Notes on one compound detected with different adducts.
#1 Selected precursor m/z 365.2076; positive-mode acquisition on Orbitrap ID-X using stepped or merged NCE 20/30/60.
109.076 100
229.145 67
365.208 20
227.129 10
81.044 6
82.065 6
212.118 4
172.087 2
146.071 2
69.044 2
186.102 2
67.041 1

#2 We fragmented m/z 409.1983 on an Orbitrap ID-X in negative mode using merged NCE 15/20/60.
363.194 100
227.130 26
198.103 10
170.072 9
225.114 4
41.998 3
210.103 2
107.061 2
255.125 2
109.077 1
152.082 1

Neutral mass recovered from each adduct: 364.2003 from 365.2076 as [M+H]+; 364.2001 from 409.1983 as [M+HCOO]-.
- What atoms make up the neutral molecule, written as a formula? C20H24N6O
- MS2 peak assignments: from the [M+HCOO]- precursor, 363.194 C20H23N6O-, 227.130 C13H15N4-, 225.114 C13H13N4-, 198.103 C12H12N3-, 170.072 C10H8N3-
- Report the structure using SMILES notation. c1cccc(-c2n[nH]c(C3CCN(C(=O)C(C)(C)c4cnc[nH]4)CC3)n2)c1
